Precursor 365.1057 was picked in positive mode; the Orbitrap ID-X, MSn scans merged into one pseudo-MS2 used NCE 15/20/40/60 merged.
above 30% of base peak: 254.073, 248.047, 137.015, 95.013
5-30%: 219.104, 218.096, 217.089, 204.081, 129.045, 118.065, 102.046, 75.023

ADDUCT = [M+H]+
PRECURSOR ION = C21H18ClN2O2+
FORMULA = C21H17ClN2O2
NAME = N-[2-(2-chlorophenyl)-2-(1H-indol-3-yl)ethyl]furan-2-carboxamide
SMILES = [nH]1cc(C(CNC(=O)c2ccco2)c2ccccc2Cl)c2ccccc12
